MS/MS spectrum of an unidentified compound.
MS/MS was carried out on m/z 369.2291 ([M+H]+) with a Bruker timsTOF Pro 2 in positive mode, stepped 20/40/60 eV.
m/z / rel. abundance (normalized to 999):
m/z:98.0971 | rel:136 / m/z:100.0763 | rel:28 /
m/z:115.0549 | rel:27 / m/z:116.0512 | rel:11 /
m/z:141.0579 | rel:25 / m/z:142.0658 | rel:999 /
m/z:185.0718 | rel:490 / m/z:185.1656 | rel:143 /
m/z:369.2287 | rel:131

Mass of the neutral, [M+H]+ basis: 369.2291 - 1.0073 = 368.2218 Da
Tolerance 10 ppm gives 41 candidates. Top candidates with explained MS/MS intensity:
C21H28N4O2 +1.6 ppm, 99%
C14H25FN10O +5.8 ppm, 74%
C17H24N10 +8.9 ppm, 64%
C26H28N2 -9.3 ppm, 64%
Assigned: C21H28N4O2; ppm error +1.6; rings + double bonds 10.
Proposed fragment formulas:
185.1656 C10H21N2O+, loss of C11H8N2O
185.0718 C11H9N2O+, loss of C10H20N2O
142.0658 C10H8N+, loss of C11H21N3O2
98.0971 C6H12N+, loss of C15H17N3O2
Fragment-to-structure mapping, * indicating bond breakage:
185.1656 *N1CCC(CN2CCOCC2)CC1
185.0718 *C(=O)NCc1cccc2cccnc12
142.0658 *Cc1cccc2cccnc12
98.0971 *CC1CCN(*)CC1
These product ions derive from O=C(NCc1cccc2cccnc12)N1CCC(CN2CCOCC2)CC1, molecular formula C21H28N4O2.
